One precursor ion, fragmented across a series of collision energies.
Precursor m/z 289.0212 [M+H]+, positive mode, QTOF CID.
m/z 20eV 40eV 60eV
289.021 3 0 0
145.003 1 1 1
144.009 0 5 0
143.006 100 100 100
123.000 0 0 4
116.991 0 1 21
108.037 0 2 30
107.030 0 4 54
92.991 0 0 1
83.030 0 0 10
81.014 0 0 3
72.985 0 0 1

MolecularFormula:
C11H10ClFN2O2S
Candidate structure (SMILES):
CS(=O)(=O)c1nccn1Cc1ccc(F)c(Cl)c1
Chemical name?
1-[(3-chloro-4-fluorophenyl)methyl]-2-methanesulfonyl-1H-imidazole
